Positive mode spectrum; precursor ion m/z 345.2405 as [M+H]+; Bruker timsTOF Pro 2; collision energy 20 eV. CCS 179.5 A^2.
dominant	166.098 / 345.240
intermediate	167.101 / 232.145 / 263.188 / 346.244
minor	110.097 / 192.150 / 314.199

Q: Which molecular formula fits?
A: C18H28N6O
Q: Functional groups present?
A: tertiary amine; aniline nitrogen; piperidine; pyrazole
Q: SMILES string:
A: CCOc1cncc(N(C)CC2CCCN(C)C2c2ccnn2C)n1
Q: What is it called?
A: 6-ethoxy-N-methyl-N-{[(2R,3S)-1-methyl-2-(1-methyl-1H-pyrazol-5-yl)piperidin-3-yl]methyl}pyrazin-2-amine
